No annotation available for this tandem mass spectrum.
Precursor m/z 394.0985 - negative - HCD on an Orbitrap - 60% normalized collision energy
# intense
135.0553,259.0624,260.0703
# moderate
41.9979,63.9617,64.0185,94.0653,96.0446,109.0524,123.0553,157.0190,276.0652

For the [M-H]- case the neutral comes to 394.0985 + 1.0073 = 395.1058 Da.
formula_candidates=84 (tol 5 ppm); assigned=C18H22ClN3O3S; error=-3.2 ppm; rdbe=9
With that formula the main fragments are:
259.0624 C14H12ClN2O-, loss of C4H9NO2S
135.0553 C7H7N2O-, loss of C11H14ClNO2S
94.0653 C6H8N-, loss of C12H13ClN2O3S
63.9617 O2S-, loss of C18H21ClN3O
41.9979 CNO-, loss of C17H21ClN2O2S; cyanate
Fragment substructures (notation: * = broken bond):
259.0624 *c1c(C)[nH]c(C(=O)NCc2ccccc2Cl)c1C
135.0553 *NC(=O)c1[nH]c(C)c(*)c1C
94.0653 *c1[nH]c(C)c(*)c1C
Which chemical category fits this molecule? Organic acids and derivatives > Carboxylic acids and derivatives > Carboxylic acid derivatives
So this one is N-[(2-CHLOROPHENYL)METHYL]-3,5-DIMETHYL-4-(PYRROLIDINE-1-SULFONYL)-1H-PYRROLE-2-CARBOXAMIDE, C18H22ClN3O3S, with SMILES Cc1[nH]c(C(=O)NCc2ccccc2Cl)c(C)c1S(=O)(=O)N1CCCC1.
